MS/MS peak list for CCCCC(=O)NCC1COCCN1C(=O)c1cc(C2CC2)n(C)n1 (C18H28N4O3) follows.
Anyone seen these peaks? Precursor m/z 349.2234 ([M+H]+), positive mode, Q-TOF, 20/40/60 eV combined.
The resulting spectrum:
80.050 2
100.076 8
148.087 13
149.071 100
183.149 16
184.134 2
192.113 20
247.156 54
248.142 41
265.166 15
331.213 20
349.224 18
CCS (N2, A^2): 189.5
